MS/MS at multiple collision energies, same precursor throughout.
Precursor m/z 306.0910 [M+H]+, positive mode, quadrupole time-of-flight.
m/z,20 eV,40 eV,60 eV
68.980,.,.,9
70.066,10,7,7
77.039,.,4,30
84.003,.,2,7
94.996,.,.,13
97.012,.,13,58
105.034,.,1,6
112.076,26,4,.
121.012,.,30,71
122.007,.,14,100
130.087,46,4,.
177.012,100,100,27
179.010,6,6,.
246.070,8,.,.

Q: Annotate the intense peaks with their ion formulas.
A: 177.012 C8H5N2OS+, 130.087 C6H12NO2+, 112.076 C6H10NO+
Q: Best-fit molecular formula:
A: C14H15N3O3S
Q: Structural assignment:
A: O=C(O)CCN(C(=O)c1cc(-c2cccs2)[nH]n1)C1CC1
